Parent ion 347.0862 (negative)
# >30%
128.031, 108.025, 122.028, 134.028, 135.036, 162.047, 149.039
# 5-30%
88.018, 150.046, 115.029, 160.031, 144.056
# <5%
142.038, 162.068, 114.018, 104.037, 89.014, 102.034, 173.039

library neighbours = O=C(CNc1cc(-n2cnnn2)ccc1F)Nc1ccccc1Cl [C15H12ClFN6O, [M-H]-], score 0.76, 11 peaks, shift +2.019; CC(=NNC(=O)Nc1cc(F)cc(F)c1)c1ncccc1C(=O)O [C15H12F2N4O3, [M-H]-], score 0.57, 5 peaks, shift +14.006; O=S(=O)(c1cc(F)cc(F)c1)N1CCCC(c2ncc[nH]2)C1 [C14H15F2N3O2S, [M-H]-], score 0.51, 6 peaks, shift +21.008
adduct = [M-H]-
candidate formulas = C9H16ClF3N6O3 (+2.9 ppm), C15H17ClN6S (+3.1 ppm), C15H11F3N6O (-3.4 ppm); 112 CHNOPSFCl formulas within 10 ppm
formula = C15H11F3N6O
fragments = 135.036 C7H4FN2-, 128.031 C6H4F2N-, 108.025 C6H3FN-
smiles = O=C(CNc1cc(-n2cnnn2)ccc1F)Nc1cc(F)ccc1F
instrument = Bruker timsTOF Pro 2
collision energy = 60 eV
ccs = 193.5
